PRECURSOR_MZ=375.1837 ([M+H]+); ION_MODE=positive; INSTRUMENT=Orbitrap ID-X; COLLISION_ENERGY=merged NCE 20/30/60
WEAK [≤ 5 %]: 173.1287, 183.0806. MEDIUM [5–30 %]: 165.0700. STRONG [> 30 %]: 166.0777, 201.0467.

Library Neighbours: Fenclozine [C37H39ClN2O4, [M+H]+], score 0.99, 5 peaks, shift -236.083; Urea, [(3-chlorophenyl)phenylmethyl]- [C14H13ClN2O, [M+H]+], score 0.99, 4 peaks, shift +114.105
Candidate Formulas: C21H27ClN2O2 (+0.8 ppm), C12H23FN10OS (+0.9 ppm), C15H28F2O8 (+3.2 ppm), C19H26N4O2S (-3.3 ppm), C19H31FO2S2 (+3.9 ppm); 40 CHNOPSFCl formulas within 5 ppm
Formula: C21H27ClN2O2
Fragments: 201.0467 C13H10Cl+, 166.0777 C13H10+, 165.0700 C13H9+
Class: Benzenoids > Benzene and substituted derivatives > Diphenylmethanes
Groups: alcohol, tertiary amine, benzene ring, piperazine, aryl chloride
Smiles: OCCOCCN1CCN(C(c2ccccc2)c2ccc(Cl)cc2)CC1
Name: hydroxyzine
